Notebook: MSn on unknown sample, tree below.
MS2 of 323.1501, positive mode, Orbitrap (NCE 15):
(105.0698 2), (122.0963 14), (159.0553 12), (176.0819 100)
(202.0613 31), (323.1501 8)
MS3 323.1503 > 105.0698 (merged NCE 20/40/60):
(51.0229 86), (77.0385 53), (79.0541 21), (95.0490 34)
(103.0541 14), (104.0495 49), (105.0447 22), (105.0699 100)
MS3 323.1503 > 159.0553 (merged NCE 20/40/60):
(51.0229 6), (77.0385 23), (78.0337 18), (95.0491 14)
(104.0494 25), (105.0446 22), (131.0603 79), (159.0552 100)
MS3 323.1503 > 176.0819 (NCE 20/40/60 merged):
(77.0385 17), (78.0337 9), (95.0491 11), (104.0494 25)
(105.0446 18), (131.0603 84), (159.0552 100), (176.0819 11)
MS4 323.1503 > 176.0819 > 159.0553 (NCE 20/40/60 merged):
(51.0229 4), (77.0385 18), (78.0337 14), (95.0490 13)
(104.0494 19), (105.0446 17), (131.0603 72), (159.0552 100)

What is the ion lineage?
C18H19N4O2+ -(C10H10N4O2)-> C8H9+
C18H19N4O2+ -(C9H12N2O)-> C9H7N2O+
C18H19N4O2+ -(C9H9NO)-> C9H10N3O+ -(H3N)-> C9H7N2O+
- The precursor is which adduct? [M+H]+
- MolecularFormula: C18H18N4O2
- Structure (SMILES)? O=C(NCCc1ccccc1)NCc1nccnc1-c1ccoc1
